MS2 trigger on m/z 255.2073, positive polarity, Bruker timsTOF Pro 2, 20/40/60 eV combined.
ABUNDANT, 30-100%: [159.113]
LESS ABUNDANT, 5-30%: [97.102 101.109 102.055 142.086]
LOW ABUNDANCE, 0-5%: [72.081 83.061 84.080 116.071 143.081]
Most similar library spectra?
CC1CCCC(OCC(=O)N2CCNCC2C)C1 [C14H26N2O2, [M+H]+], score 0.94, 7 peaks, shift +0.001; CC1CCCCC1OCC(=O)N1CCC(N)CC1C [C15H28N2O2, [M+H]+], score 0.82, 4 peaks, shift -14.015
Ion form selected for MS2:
[M+H]+
What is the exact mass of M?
254.1994
Formula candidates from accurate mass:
C14H26N2O2 (+2.3 ppm), C7H23FN8O (+8.4 ppm)
Chemical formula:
C14H26N2O2
Which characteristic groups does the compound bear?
amide, secondary amine, piperazine
Which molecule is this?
2-[(2-methylcyclohexyl)oxy]-1-(3-methylpiperazin-1-yl)ethan-1-one
Output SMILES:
CC1CN(C(=O)COC2CCCCC2C)CCN1
